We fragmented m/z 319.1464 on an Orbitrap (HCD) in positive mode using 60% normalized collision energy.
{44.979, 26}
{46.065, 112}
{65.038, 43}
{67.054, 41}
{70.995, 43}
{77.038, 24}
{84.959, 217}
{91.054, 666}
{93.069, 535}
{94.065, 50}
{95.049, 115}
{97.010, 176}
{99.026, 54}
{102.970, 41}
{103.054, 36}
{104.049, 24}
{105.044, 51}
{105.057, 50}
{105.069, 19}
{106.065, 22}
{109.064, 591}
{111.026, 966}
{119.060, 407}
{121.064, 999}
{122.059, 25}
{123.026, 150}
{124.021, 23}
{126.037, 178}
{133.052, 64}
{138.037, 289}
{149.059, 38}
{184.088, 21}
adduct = [M+H]+
neutral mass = 318.1402
formula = C17H22N2O2S
fragments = 138.037 C7H8NS+, 126.037 C6H8NS+, 121.064 C8H9O+, 111.026 C6H7S+, 109.064 C7H9O+, 97.010 C5H5S+, 93.069 C7H9+, 91.054 C7H7+
groups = amide; tertiary amine; benzene ring; thiophene
smiles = Cc1ccccc1OCC(=O)NCC(c1cccs1)N(C)C
